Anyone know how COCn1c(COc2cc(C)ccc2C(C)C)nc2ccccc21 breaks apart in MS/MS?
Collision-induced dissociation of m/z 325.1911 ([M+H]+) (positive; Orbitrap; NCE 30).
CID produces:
325.1909	12
293.1648	11
251.1176	6
176.0944	16
175.0865	10
146.0836	100
145.0758	31
131.0602	15
